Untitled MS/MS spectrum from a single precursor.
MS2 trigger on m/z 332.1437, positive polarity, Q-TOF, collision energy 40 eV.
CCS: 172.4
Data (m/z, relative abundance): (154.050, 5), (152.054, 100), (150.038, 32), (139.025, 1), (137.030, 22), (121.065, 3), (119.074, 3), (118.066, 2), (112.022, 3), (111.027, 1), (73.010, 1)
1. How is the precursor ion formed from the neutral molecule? [M+H]+
2. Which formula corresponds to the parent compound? C17H21N3O2S
3. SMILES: Cc1csc(C(NC(=O)NCCc2ccc(O)cc2)C2CC2)n1
